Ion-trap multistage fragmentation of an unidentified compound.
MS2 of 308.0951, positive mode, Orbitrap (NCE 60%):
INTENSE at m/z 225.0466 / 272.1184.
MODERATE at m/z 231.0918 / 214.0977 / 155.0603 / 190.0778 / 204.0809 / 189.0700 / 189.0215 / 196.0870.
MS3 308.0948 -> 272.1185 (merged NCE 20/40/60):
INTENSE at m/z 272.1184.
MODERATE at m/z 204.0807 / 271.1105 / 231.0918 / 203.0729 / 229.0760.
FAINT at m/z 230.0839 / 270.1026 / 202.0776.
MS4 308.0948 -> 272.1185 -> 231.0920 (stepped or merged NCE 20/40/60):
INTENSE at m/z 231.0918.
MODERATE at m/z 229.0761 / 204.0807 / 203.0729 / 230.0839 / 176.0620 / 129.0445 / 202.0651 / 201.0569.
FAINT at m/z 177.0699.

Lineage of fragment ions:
C18H15ClN3+ -(ClH)-> C18H14N3+ -(C2H3N)-> C16H11N2+
{"adduct": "[M+H]+", "formula": "C18H14ClN3", "smiles": "Cc1nnc2n1-c1ccccc1C(c1ccc(Cl)cc1)=CC2"}
